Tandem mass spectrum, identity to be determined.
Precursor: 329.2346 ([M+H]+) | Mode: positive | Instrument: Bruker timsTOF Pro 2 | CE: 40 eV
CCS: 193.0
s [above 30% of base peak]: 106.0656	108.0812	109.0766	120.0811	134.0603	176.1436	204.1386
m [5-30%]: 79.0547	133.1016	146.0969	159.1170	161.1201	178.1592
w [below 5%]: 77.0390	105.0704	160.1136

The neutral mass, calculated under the [M+H]+ assumption, is 329.2346 - 1.0073 = 328.2273 Da.
Mass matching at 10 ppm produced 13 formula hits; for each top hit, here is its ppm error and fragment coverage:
C16H29FN4O2 -0.4 ppm, 65%
C17H33N2O2P -2.0 ppm, 65%
C19H28N4O +3.1 ppm, 99%
C16H32N4OS -7.2 ppm, 64%
C12H25FN10 +7.8 ppm, 83%
C19H28N4O is favoured by the fragmentation data (+3.1 ppm; RDBE 8).
Peak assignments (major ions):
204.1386 C13H18NO+, loss of C6H11N3
178.1592 C12H20N+, loss of C7H9N3O
176.1436 C12H18N+, loss of C7H11N3O
161.1201 C11H15N+, loss of C8H14N3O
134.0603 C8H8NO+, loss of C11H21N3
120.0811 C8H10N+, loss of C11H19N3O
109.0766 C6H9N2+, loss of C13H20N2O
108.0812 C7H10N+, loss of C12H19N3O
106.0656 C7H8N+, loss of C12H21N3O
Observed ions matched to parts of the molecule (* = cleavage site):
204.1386 *C(=O)c1cccc(NCC(C)(C)C)c1C
178.1592 *c1cccc(NCC(C)(C)C)c1C
176.1436 *c1cccc(NCC(C)(C)C)c1C
120.0811 *CNc1cccc(*)c1C
We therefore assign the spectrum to Cc1c(NCC(C)(C)C)cccc1C(=O)NCCc1cnn(C)c1, a compound of formula C19H28N4O.
